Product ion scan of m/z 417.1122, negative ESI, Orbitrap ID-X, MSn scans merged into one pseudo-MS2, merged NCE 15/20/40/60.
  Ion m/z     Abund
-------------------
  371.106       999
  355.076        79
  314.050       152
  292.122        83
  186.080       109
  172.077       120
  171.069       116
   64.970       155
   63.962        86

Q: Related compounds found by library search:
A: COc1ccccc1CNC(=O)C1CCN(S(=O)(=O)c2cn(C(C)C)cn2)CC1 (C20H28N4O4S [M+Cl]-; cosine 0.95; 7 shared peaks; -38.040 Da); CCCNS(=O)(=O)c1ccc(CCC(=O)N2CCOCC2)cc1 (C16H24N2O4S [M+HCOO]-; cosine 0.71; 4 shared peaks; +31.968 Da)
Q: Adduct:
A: [M+HCOO]-
Q: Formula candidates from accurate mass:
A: C19H20N2O4S (-1.0 ppm), C19H17F5O2 (-2.3 ppm), C14H20F4N2O3S (+2.5 ppm); 68 CHNOPSFCl formulas within 5 ppm
Q: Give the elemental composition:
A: C19H20N2O4S
Q: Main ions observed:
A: 371.106 C19H19N2O4S-, 355.076 C18H15N2O4S-, 172.077 C11H10NO-, 64.970 HO2S-, 63.962 O2S-
Q: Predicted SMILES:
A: COc1ccc(CNS(=O)(=O)c2ccc(-c3c(C)noc3C)cc2)cc1
Q: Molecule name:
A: 4-(3,5-DIMETHYL-1,2-OXAZOL-4-YL)-N-[(4-METHOXYPHENYL)METHYL]BENZENE-1-SULFONAMIDE
